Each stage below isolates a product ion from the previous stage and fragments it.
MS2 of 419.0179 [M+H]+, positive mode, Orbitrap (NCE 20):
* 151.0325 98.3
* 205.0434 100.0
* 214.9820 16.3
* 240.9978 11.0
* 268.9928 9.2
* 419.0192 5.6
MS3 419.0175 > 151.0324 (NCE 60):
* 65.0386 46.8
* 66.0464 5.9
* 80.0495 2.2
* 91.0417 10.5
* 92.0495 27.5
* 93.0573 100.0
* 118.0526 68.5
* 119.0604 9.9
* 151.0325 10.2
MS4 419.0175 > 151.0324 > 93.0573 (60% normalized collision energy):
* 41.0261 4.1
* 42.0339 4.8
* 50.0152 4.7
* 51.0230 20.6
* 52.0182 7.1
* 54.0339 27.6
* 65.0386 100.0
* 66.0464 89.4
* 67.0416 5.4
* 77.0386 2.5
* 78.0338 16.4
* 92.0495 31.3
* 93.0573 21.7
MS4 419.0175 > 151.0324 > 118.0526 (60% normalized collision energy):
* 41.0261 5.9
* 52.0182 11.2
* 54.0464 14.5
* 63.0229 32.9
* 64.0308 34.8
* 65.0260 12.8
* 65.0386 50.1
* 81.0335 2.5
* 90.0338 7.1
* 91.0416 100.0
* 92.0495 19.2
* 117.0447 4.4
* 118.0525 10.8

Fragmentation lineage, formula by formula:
C17H16BrN4O2S+ -(C10H9BrN2O2)-> C7H7N2S+ -(CNS)-> C6H7N+
C17H16BrN4O2S+ -(C10H9BrN2O2)-> C7H7N2S+ -(HS)-> C7H6N2+
1. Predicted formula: C17H15BrN4O2S
2. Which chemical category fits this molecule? Organoheterocyclic compounds / Benzimidazoles
3. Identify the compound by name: KH7
4. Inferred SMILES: CC(Sc1nc2ccccc2[nH]1)C(=O)NN=Cc1cc(Br)ccc1O
